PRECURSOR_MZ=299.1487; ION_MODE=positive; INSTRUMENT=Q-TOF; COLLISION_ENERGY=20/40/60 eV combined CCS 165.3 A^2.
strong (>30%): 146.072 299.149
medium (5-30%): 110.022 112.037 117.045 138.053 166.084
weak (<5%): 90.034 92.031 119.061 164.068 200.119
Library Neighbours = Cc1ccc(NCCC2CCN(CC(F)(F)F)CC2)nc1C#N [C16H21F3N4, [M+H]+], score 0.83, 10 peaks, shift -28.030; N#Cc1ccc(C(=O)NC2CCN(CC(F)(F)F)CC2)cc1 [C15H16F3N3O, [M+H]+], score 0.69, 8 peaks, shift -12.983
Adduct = [M+H]+
Formula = C14H17F3N4
Fragments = 200.119 C12H14N3+; 166.084 C7H11F3N+; 146.072 C8H8N3+; 138.053 C5H7F3N+; 117.045 C7H5N2+; 112.037 C3H5F3N+; 110.022 C3H3F3N+; 90.034 C6H4N+
Groups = tertiary amine; nitrile; pyridine; pyrrolidine; trifluoromethyl
Smiles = c1(NCC2CCN(CC(F)(F)F)C2)ccc(C#N)c(C)n1
Name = 2-methyl-6-({[1-(2,2,2-trifluoroethyl)pyrrolidin-3-yl]methyl}amino)pyridine-3-carbonitrile
